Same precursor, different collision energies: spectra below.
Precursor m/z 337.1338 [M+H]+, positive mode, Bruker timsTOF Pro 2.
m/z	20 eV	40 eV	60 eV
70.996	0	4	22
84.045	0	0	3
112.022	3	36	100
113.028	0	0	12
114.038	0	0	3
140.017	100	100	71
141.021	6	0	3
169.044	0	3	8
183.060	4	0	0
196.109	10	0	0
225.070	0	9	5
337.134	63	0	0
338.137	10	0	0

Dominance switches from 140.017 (C6H6NOS+) to 112.022 (C5H6NS+) across the collision energy range.
{"fragments": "140.017 C6H6NOS+; 112.022 C5H6NS+", "formula": "C15H20N4O3S", "smiles": "C1(c2nnc(C(C)C)o2)CN(C(=O)c2sc(C)nc2C)CCO1", "name": "4-(2,4-dimethyl-1,3-thiazole-5-carbonyl)-2-[5-(propan-2-yl)-1,3,4-oxadiazol-2-yl]morpholine"}
